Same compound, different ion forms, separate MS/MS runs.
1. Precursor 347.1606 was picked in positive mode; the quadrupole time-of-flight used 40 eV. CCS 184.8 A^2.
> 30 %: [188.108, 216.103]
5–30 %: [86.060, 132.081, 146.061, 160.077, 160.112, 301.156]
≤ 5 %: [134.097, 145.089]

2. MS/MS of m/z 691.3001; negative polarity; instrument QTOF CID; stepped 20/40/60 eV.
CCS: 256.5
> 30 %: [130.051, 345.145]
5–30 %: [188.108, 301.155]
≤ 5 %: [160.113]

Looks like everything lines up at 346.1533 from 347.1606 as [M+H]+, 346.1537 from 691.3001 as [2M-H]- neutral.
Formula	C18H22N2O5
Fragments	from the [M+H]+ precursor, 216.103 C13H14NO2+; 188.108 C12H14NO+; 160.112 C11H14N+; 146.061 C9H8NO+; 86.060 C4H8NO+
Smiles	Cc1ccc(N2CCC(C(=O)N3CCOCC3C(=O)O)C2=O)cc1C
